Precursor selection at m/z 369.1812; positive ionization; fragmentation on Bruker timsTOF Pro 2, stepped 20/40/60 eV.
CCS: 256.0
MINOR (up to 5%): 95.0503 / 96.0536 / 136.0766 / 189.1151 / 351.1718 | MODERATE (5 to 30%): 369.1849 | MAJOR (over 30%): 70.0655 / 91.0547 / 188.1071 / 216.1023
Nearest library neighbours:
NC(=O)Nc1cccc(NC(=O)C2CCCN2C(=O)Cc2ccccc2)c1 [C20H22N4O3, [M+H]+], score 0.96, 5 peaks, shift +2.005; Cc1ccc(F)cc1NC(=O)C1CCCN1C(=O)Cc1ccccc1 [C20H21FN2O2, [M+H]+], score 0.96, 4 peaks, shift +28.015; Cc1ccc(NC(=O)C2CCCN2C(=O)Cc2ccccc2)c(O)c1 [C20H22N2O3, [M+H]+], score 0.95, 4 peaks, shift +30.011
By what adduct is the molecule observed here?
[M+H]+
MONOISOTOPIC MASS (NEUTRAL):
368.1736
Which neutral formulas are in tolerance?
C21H24N2O4 (+0.9 ppm), C18H28ClF3O2 (+2.5 ppm), C12H29N6O3PS (-5.5 ppm); 69 CHNOPSFCl formulas within 10 ppm
Give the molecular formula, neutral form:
C21H24N2O4
PRECURSOR_FORMULA:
C21H25N2O4+
Notable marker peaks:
91.0547 = benzyl/tropylium; 70.0655 = pyrrolinium (proline/pyrrolidine immonium)
What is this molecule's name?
1-{2-[2-(furan-2-yl)morpholine-4-carbonyl]pyrrolidin-1-yl}-2-phenylethan-1-one
Can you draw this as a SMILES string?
O=C(C1CCCN1C(=O)Cc1ccccc1)N1CCOC(c2ccco2)C1
